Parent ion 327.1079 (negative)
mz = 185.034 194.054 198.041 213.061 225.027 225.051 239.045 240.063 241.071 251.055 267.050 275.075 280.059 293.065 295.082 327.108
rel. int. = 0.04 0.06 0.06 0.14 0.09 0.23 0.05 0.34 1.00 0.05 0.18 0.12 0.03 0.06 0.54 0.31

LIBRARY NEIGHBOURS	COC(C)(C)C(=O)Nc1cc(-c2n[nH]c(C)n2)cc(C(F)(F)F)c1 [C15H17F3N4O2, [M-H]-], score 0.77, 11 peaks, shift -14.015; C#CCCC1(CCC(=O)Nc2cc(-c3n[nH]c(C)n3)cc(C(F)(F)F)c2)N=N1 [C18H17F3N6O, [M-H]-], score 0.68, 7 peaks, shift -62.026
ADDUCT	[M-H]-
FORMULA	C14H15F3N4O2
FRAGMENTS	295.082 C13H10F3N4O-, 293.065 C13H8F3N4O-, 275.075 C13H9F2N4O-, 267.050 C11H6F3N4O-, 251.055 C11H6F3N4-, 241.071 C10H8F3N4-, 194.054 C9H6F2N3-
SMILES	COC(C)C(=O)Nc1cc(-c2n[nH]c(C)n2)cc(C(F)(F)F)c1
INSTRUMENT	Bruker timsTOF Pro 2
COLLISION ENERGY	40 eV
CCS	181.3
